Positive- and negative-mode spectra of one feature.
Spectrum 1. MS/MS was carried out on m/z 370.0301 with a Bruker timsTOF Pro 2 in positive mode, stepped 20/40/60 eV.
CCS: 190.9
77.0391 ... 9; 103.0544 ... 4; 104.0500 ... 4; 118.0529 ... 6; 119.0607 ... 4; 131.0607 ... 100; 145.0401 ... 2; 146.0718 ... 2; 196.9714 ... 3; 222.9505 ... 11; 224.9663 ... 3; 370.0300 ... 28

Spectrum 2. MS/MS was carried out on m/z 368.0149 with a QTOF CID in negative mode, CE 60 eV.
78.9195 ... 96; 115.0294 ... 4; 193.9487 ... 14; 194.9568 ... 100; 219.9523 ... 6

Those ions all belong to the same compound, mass 369.0228 from 370.0301 as [M+H]+; 369.0222 from 368.0149 as [M-H]-.
FORMULA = C16H12BrN5O
FRAGMENTS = from the [M-H]- precursor, 219.9523 C8H3BrN3-, 194.9568 C7H4BrN2-, 193.9487 C7H3BrN2-, 115.0294 C7H3N2-, 78.9195 Br-
NAME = 5-bromo-N-[(2H-indazol-6-yl)methyl]-1H-pyrrolo[2,3-b]pyridine-3-carboxamide
SMILES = O=C(NCc1ccc2c[nH]nc2c1)c1c[nH]c2ncc(Br)cc12
